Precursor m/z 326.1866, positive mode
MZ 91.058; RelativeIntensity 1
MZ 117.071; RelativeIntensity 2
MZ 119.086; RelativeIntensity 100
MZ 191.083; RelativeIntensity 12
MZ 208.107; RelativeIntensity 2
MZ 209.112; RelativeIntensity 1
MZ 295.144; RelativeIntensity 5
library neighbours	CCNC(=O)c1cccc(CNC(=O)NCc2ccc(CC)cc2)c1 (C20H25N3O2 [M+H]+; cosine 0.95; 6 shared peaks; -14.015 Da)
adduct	[M+H]+
candidate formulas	C19H23N3O2 (+0.9 ppm), C14H24ClN7 (+3.5 ppm), C9H24FN9OS (-4.7 ppm), C14H23F4N3O (+4.9 ppm), C11H28ClN7S (-6.8 ppm); 28 CHNOPSFCl formulas within 10 ppm
formula	C19H23N3O2
precursor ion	C19H24N3O2+
neutral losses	CH5N (methylamine) to 295.144
smiles	CCc1ccc(CNC(=O)NCc2cccc(C(=O)NC)c2)cc1
instrument	Bruker timsTOF Pro 2
collision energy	20 eV
ccs	178.4
